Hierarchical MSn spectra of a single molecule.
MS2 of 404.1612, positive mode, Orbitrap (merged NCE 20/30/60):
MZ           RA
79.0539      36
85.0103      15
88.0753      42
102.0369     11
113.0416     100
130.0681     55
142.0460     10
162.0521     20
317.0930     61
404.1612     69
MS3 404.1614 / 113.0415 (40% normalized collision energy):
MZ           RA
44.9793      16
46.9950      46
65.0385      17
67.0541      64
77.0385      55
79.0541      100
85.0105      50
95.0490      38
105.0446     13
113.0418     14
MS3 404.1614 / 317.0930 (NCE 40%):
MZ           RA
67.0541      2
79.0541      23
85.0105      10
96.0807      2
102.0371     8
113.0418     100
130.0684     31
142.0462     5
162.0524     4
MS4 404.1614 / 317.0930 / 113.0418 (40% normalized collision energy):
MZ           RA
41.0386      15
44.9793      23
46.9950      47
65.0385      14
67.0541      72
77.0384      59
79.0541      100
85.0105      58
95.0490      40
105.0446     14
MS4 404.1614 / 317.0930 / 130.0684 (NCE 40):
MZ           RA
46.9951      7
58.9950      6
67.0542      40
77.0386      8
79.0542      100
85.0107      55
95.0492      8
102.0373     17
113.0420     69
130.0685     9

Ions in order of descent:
C18H25F3N3O2S+, minus C12H16F3N3O2 gives C6H9S+
C18H25F3N3O2S+, minus C4H9NO gives C14H16F3N2OS+, minus C8H7F3N2O gives C6H9S+
C18H25F3N3O2S+, minus C4H9NO gives C14H16F3N2OS+, minus C8H4F3NO gives C6H12NS+
Q: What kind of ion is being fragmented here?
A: [M+H]+
Q: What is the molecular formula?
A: C18H24F3N3O2S
Q: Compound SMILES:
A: O=C(NCC1(N2CCOCC2)CCSCC1)Nc1ccccc1C(F)(F)F
